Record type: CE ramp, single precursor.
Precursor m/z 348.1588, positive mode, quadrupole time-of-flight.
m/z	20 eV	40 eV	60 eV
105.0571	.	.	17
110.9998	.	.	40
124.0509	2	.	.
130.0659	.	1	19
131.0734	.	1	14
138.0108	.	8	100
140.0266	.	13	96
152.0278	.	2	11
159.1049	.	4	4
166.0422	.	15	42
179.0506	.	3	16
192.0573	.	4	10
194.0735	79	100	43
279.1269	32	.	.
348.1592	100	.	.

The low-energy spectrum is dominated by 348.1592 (C17H23ClN5O+), the high-energy spectrum by 138.0108 (C7H5ClN+).
State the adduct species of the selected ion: [M+H]+
Top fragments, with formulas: 279.1269 C15H20ClN2O+; 194.0735 C11H13ClN+; 192.0573 C11H11ClN+; 166.0422 C9H9ClN+; 152.0278 C8H7ClN+; 140.0266 C7H7ClN+; 138.0108 C7H5ClN+; 131.0734 C9H9N+
Empirical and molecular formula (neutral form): C17H22ClN5O
Name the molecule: N-[1-(4-chlorophenyl)piperidin-4-yl]-N-methyl-3-(1H-1,2,4-triazol-1-yl)propanamide
Assigned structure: CN(C(=O)CCn1cncn1)C1CCN(c2ccc(Cl)cc2)CC1
